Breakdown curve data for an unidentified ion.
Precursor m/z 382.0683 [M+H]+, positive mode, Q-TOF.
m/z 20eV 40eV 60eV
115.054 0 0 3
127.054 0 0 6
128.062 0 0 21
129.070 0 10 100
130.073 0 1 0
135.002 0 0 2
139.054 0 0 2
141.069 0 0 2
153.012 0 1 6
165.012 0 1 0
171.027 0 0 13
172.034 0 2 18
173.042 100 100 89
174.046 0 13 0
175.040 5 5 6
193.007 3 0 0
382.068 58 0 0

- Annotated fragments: 173.042 C11H9S+; 172.034 C11H8S+; 171.027 C11H7S+
- Deduce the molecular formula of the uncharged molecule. C19H15N3O2S2
- Write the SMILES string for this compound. O=C(Cn1cnc2ccsc2c1=O)NC(c1ccccc1)c1cccs1
- Name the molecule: 2-{4-oxo-3H,4H-thieno[3,2-d]pyrimidin-3-yl}-N-[phenyl(thiophen-2-yl)methyl]acetamide
